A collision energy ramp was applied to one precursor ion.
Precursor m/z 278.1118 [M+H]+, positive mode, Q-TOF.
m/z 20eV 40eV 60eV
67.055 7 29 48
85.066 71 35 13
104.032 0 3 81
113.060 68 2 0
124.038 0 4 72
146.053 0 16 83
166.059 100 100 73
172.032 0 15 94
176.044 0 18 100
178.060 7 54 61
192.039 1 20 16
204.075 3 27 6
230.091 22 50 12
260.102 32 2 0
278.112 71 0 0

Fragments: 260.102 C11H13F3N3O+; 230.091 C10H11F3N3+; 204.075 C8H9F3N3+; 192.039 C6H5F3N3O+; 178.060 C6H7F3N3+; 172.032 C6H4F2N3O+; 166.059 C5H7F3N3+; 113.060 C6H9O2+
Formula: C11H14F3N3O2
Smiles: Cn1nc(NC(=O)C2CCCOC2)cc1C(F)(F)F
